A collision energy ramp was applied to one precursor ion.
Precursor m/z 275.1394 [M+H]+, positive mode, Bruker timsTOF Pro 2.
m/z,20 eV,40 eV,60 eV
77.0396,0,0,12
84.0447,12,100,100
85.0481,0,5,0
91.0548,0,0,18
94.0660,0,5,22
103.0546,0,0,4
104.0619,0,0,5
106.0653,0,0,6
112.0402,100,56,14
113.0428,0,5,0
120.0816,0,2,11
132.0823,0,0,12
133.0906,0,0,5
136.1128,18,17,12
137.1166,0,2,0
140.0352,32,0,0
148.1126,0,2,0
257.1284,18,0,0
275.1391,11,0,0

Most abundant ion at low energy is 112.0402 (C5H6NO2+); at high energy it is 84.0447 (C4H6NO+).
Question: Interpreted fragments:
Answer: 257.1284 C15H17N2O2+, 140.0352 C6H6NO3+, 136.1128 C9H14N+, 132.0823 C9H10N+, 120.0816 C8H10N+, 112.0402 C5H6NO2+, 94.0660 C6H8N+, 91.0548 C7H7+
Question: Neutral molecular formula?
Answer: C15H18N2O3
Question: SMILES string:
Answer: CC(C)c1ccc(NC(=O)CN2C(=O)CCC2=O)cc1
